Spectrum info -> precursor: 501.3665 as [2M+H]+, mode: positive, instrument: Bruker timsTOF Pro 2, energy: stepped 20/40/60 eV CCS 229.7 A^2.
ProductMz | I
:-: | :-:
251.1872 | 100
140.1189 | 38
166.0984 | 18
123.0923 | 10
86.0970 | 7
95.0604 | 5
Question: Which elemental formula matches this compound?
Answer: C13H22N4O
Question: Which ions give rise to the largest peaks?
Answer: 251.1872 C13H23N4O+, 166.0984 C8H12N3O+, 140.1189 C7H14N3+, 123.0923 C7H11N2+, 86.0970 C5H12N+
Question: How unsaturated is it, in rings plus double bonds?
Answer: 5
Question: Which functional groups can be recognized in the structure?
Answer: urea; pyrazole
Question: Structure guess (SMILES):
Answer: Cc1[nH]ncc1CCCNC(=O)NC1CCCC1
Question: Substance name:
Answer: 1-cyclopentyl-3-[3-(5-methyl-1H-pyrazol-4-yl)propyl]urea
